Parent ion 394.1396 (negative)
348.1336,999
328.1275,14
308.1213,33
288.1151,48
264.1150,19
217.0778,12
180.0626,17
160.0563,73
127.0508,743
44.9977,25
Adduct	[M+HCOO]-
Neutral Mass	349.1413
Candidate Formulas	C10H25FN3O7P (-0.1 ppm), C15H19F4N3O2 (+0.2 ppm), C11H25ClFN3O6 (-0.6 ppm), C8H19F4N9S (-1.8 ppm); 33 CHNOPSFCl formulas within 5 ppm
Formula	C15H19F4N3O2
Groups	amide; secondary amine; benzene ring; trifluoromethyl; aryl fluoride
Smiles	CCNC(=O)CNC(=O)C(NCC(F)(F)F)c1ccc(F)cc1C
Instrument	Orbitrap ID-X
Collision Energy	NCE 20%
